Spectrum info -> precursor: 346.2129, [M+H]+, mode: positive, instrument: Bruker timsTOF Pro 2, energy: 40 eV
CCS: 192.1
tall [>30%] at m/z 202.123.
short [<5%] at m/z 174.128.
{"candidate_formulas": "C12H27N9OS (-0.9 ppm), C19H27N3O3 (+1.1 ppm), C17H29F2N3S (+1.7 ppm), C18H32ClNO3 (-4.2 ppm), C19H27F4N (-6.8 ppm); 26 CHNOPSFCl formulas within 10 ppm", "formula": "C19H27N3O3", "smiles": "COCC(=O)NC1CN(C(=O)c2ccc(N3CCCCCC3)cc2)C1"}
